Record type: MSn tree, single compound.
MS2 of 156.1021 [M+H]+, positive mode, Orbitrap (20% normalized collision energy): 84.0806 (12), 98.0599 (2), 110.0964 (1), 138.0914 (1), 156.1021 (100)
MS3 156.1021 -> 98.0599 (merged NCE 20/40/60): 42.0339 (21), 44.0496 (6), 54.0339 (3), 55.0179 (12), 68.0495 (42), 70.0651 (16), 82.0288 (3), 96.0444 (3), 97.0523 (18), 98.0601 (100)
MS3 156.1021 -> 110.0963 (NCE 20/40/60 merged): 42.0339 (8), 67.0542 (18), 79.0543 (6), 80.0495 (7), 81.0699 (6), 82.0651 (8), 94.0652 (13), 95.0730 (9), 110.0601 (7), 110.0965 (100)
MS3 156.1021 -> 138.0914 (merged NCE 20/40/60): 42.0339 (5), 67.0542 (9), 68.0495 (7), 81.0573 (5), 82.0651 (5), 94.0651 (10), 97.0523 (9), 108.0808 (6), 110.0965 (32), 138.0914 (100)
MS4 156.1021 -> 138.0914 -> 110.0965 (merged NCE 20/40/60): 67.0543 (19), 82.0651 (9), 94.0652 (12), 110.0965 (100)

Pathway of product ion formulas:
C8H14NO2+ -(C3H6O)-> C5H8NO+
C8H14NO2+ -(CH2O2)-> C7H12N+
C8H14NO2+ -(H2O)-> C8H12NO+ -(CO)-> C7H12N+
1. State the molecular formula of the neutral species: C8H13NO2
2. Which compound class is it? Oxazinanes / Morpholines
3. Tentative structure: CN1C2CC(O)CC1C1OC12
4. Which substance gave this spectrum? Scopine
